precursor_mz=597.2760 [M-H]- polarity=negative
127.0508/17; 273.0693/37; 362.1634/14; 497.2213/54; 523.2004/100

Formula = C31H42N4O6S
Groups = amide; ketone; phenol; carbamate; benzene ring; pyrrolidine; thiazole
Smiles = CC(C(=O)NC(C(=O)N1CCCC1c1nc(C(=O)c2cccc(O)c2)cs1)C1CCCCC1)N(C)C(=O)OC(C)(C)C
Name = cIAP1 ligand 1
Instrument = Orbitrap ID-X
Collision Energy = 30% (normalized)
